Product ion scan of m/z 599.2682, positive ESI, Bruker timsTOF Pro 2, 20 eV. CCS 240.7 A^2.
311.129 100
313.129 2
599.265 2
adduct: [2M+Na]+
neutral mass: 288.1386
formula: C15H17FN4O
precursor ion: C30H34F2N8NaO2+
